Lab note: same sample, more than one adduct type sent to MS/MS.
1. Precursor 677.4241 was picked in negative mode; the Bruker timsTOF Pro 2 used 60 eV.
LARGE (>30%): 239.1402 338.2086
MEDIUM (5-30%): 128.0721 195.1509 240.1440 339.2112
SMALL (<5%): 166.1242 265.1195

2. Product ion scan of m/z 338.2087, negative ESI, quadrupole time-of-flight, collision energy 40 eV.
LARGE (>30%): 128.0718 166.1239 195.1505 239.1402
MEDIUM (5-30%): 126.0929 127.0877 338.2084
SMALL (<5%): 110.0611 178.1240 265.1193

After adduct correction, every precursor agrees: 339.2157 from 677.4241 as [2M-H]-, 339.2160 from 338.2087 as [M-H]-.
{"formula": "C17H29N3O4", "fragments": "from the [2M-H]- precursor, 338.2086 C17H28N3O4-; 239.1402 C12H19N2O3-; 195.1509 C11H19N2O-; 166.1242 C10H16NO-; 128.0721 C6H10NO2-", "smiles": "CC(C)CNC(=O)N1CCCC(C(=O)N2CCC(C(=O)O)CC2)C1"}
